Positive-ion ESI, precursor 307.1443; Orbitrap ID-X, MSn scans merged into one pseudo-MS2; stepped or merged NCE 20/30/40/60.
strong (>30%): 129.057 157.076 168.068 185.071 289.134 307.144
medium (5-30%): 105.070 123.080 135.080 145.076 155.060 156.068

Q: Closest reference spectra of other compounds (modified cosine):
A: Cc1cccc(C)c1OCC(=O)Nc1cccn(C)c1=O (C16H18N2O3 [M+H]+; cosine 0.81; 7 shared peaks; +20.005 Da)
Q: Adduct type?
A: [M+H]+
Q: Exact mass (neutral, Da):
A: 306.1368
Q: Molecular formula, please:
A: C19H18N2O2
Q: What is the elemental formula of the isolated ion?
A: C19H19N2O2+
Q: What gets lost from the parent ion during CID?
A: H2O (water) to 289.134
Q: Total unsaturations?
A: 12
Q: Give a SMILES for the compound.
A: Cc1cc(C)cc(OCC(=O)Nc2cccc3cccnc23)c1
